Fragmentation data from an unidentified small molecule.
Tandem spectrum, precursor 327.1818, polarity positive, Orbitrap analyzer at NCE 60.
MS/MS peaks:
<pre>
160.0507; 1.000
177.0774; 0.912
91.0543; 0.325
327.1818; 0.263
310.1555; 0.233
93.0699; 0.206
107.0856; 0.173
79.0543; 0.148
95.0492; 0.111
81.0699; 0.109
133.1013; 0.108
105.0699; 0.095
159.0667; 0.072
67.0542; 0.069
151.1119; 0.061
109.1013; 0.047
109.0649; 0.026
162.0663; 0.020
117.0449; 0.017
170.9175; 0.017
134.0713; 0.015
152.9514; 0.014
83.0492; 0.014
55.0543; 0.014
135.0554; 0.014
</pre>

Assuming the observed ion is [M+H]+, M is 327.1818 - 1.0073 = 326.1745 Da.
A 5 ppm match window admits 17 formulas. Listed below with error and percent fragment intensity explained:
C18H22N4O2 +0.8 ppm, 99%
C11H22N10S -1.3 ppm, 43%
C15H23FN4O3 -2.7 ppm, 65%
C13H23ClN8 +3.4 ppm, 59%
Best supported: C18H22N4O2, mass error +0.8 ppm, RDBE 10.
Product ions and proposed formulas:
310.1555 C18H20N3O2+, loss of ammonia (H3N)
177.0774 C8H9N4O+, loss of C10H14O
160.0507 C8H6N3O+, loss of C10H17NO
107.0856 C8H11+, loss of C10H12N4O2
93.0699 C7H9+, loss of C11H14N4O2
91.0543 C7H7+, loss of C11H16N4O2
79.0543 C6H7+, loss of C12H16N4O2
Matched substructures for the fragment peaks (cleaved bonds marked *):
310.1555 *C(=O)c1cnc2[nH]ccc2c1NC1C2CC3CC1CC(O)(C3)C2
177.0774 *Nc1c(C(N)=O)cnc2[nH]ccc12
160.0507 *c1c(C(N)=O)cnc2[nH]ccc12
Best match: Peficitinib (C18H22N4O2), SMILES NC(=O)c1cnc2[nH]ccc2c1NC1C2CC3CC1CC(O)(C3)C2
The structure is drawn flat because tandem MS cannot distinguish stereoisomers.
